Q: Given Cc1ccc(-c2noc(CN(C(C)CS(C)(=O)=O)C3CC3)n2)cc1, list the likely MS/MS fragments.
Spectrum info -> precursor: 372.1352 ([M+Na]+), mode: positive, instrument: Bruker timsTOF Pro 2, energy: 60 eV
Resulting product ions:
HIGH (over 30%): 96.081 [C6H10N+]	159.093. MID (5 to 30%): 65.042	77.039 [C6H5+]	79.053	81.071 [C6H9+]	82.063	91.054 [C7H7+]	94.066 [C6H8N+]	98.084	106.065	110.094	131.064	145.074	145.076 [C9H9N2+]	145.079	158.997	183.084	190.092 [C8H16NO2S+].
Collision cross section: 185.9
